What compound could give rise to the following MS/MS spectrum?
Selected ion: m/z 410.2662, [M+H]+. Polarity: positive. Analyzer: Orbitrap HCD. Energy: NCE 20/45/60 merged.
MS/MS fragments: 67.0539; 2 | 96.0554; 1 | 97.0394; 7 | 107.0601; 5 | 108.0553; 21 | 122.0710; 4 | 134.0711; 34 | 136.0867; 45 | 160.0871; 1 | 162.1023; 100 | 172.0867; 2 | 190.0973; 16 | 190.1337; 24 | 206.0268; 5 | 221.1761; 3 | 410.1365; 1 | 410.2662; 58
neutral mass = 409.2590
precursor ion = C22H32N7O+
fragments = 162.1023 C9H12N3+; 136.0867 C7H10N3+; 134.0711 C7H8N3+
formula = C22H31N7O
rdbe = 11
groups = amide; aniline nitrogen; piperidine; pyrimidine
smiles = Cc1cc(N2CCC(N(C)C(=O)C3CCCN(c4ncccn4)C3)CC2)nc(C)n1
